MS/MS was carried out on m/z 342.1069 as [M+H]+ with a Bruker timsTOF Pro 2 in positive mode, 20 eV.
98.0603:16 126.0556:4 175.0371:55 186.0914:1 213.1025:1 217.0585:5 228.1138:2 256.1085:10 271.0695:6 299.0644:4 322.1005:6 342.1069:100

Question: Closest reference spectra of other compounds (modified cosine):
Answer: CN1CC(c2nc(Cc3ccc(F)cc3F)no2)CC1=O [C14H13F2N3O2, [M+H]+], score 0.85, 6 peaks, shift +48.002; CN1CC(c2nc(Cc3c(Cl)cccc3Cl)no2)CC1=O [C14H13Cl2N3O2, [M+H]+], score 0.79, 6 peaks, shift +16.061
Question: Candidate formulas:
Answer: C8H20ClF3N5O2P (+0.3 ppm), C15H14F3N3O3 (+2.6 ppm), C12H18ClF6NO (+4.4 ppm), C8H17F2N9S2 (-5.9 ppm), C14H16FN3O6 (-7.9 ppm); 81 CHNOPSFCl formulas within 10 ppm
Question: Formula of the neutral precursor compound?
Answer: C15H14F3N3O3
Question: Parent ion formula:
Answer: C15H15F3N3O3+
Question: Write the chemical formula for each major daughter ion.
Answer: 322.1005 C15H14F2N3O3+; 299.0644 C13H10F3N2O3+; 271.0695 C12H10F3N2O2+; 256.1085 C14H14N3O2+; 217.0585 C9H8F3N2O+; 175.0371 C8H6F3O+; 98.0603 C5H8NO+
Question: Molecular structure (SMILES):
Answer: CN1CC(c2nc(Cc3ccc(OC(F)(F)F)cc3)no2)CC1=O
